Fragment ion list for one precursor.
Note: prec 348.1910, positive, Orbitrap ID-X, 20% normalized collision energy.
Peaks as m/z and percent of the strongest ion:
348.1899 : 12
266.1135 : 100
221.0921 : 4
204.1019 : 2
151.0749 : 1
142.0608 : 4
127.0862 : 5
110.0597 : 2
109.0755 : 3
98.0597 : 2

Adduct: [M+H]+
Neutral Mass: 347.1845
Formula: C18H25N3O4
Smiles: NC(=O)C1(O)CCN(C(=O)c2ccnc(OC3CCCCC3)c2)CC1
Name: 1-[2-(cyclohexyloxy)pyridine-4-carbonyl]-4-hydroxypiperidine-4-carboxamide
